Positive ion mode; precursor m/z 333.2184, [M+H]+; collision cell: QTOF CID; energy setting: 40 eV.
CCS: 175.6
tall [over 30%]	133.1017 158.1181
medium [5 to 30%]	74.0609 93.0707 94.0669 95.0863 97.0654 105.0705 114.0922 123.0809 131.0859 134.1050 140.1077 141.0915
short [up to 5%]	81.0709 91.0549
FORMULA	C19H28N2O3
SMILES	Cc1cccc(C)c1CCNC(=O)NC1CCOC2(CCOC2)C1
